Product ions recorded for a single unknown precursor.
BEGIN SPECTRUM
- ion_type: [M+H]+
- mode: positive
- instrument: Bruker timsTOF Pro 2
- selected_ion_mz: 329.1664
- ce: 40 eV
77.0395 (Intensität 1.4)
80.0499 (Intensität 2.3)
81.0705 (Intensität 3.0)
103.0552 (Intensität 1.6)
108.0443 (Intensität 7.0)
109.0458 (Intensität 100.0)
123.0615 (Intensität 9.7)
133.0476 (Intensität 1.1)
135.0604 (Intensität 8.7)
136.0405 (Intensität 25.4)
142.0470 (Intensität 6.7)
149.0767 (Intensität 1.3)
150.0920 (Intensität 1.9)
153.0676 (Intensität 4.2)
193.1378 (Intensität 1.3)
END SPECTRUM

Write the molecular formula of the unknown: C19H21FN2O2
What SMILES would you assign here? CC1(Cc2ccc(F)cc2)CCCN1Cc1cncc(C(=O)O)c1
Known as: 5-({2-[(4-fluorophenyl)methyl]-2-methylpyrrolidin-1-yl}methyl)pyridine-3-carboxylic acid
